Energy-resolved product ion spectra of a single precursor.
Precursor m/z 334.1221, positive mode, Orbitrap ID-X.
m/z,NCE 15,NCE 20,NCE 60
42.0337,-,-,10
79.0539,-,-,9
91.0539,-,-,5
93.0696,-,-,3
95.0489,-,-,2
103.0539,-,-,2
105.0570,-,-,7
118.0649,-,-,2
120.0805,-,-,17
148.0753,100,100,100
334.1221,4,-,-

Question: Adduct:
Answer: [M+H]+
Question: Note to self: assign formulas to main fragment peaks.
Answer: 148.0753 C9H10NO+, 120.0805 C8H10N+
Question: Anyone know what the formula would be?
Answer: C16H19N3O3S
Question: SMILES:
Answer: CCOC(=O)c1sc(NC(=O)c2ccc(N(C)C)cc2)nc1C
